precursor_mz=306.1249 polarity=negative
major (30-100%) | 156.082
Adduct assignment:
[M-H]-
Give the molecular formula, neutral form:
C18H17N3O2
Ring/double-bond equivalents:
12
Can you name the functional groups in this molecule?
amide, methoxy, benzene ring, pyridine
Annotation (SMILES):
COc1ccc(NC(=O)C(c2ccccc2)n2cccc2)cn1
Which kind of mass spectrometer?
Orbitrap ID-X
Collision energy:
30% (normalized)
